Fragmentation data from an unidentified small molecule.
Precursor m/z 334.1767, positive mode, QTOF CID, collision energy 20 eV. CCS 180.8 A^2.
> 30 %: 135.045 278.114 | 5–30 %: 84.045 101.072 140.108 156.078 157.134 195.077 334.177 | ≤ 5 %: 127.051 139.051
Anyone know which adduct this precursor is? [M+H]+. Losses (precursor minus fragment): C4H8 (butene) to 278.114. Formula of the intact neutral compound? C17H23N3O4. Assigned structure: CC(C)(C)N1CC(NC(=O)NCc2ccc3c(c2)OCO3)CC1=O.
